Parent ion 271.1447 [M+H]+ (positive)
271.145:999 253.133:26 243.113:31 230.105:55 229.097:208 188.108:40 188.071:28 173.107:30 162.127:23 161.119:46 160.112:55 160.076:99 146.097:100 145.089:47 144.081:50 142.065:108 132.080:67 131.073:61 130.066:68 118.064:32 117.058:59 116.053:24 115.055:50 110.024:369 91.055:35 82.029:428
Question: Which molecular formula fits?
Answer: C16H18N2O2
Question: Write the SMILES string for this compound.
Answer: Cc1cc(C(=O)N2CCC(C)c3cccc(C)c32)on1
Question: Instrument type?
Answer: Bruker timsTOF Pro 2
Question: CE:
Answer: stepped 20/40/60 eV
Question: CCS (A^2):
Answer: 159.5
